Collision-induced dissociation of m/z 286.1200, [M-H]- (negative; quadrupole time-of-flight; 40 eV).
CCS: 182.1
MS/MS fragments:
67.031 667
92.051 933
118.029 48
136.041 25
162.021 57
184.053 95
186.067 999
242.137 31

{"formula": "C15H17N3O3", "groups": "carboxylic acid; amide; benzene ring; pyrazole", "smiles": "CC(C)(C)n1cc(C(=O)Nc2ccc(C(=O)O)cc2)cn1"}
